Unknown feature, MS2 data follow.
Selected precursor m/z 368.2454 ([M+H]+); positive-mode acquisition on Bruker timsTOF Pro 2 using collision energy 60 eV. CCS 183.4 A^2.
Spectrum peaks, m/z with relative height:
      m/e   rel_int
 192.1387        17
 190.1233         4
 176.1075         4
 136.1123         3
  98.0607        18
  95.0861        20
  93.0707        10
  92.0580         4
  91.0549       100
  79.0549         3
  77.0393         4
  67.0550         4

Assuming [M+H]+, subtracting the adduct gives 368.2454 - 1.0073 = 367.2381 Da for the neutral.
Mass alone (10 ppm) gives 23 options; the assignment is C21H29N5O, error +2.5 ppm, RDBE 10.
Key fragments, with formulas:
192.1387 C12H18NO+, loss of C9H12N4
98.0607 C5H8NO+, loss of C16H22N4
95.0861 C7H11+, loss of C14H19N5O
93.0707 C7H9+, loss of C14H21N5O
91.0549 C7H7+, loss of C14H23N5O; benzyl/tropylium
77.0393 C6H5+, loss of C15H25N5O; phenyl
67.0550 C5H7+, loss of C16H23N5O
Fragment-to-structure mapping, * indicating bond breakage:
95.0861 *CC1(*)CCCCC1
93.0707 *Cc1ccccc1
91.0549 *Cc1ccccc1
77.0393 *c1ccccc1
The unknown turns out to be 1-{1-benzyl-1,4-diazaspiro[5.5]undecan-4-yl}-3-(1H-1,2,3-triazol-1-yl)propan-1-one; its formula is C21H29N5O and its SMILES is c1cccc(CN2CCN(C(=O)CCn3ccnn3)CC23CCCCC3)c1.
